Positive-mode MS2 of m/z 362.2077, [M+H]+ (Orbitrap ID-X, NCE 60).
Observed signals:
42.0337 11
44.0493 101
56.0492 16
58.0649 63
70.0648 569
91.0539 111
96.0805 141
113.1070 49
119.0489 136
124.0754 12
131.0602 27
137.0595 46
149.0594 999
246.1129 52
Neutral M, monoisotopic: 361.2002
Best-matching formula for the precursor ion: C19H28N3O4+
Label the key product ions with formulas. 149.0594 C9H9O2+, 96.0805 C6H10N+, 70.0648 C4H8N+
Which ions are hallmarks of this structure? 91.0539 = benzyl/tropylium
Molecular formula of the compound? C19H27N3O4
In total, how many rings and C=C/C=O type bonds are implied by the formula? 8
Which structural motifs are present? amide, tertiary amine, benzene ring, piperidine
Deduced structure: CC(C(=O)NC1CCN(CC(=O)N(C)C)CC1)c1ccc2c(c1)OCO2
